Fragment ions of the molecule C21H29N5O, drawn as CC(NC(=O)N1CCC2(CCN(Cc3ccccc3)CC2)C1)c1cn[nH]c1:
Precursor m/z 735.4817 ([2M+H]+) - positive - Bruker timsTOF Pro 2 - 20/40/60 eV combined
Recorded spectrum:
257.164 [0.04]
274.192 [0.14]
368.245 [1.00]
CCS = 272.4
